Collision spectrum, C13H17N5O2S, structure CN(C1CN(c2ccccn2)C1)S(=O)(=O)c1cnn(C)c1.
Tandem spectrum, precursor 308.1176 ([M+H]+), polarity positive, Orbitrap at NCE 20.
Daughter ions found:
107.0604 / 22% C6H7N2+
119.0604 / 5% C7H7N2+
120.0682 / 10% C7H8N2+
133.0760 / 13% C8H9N2+
162.1027 / 2% C9H12N3+
163.1104 / 5% C9H13N3+
308.1178 / 100% C13H18N5O2S+
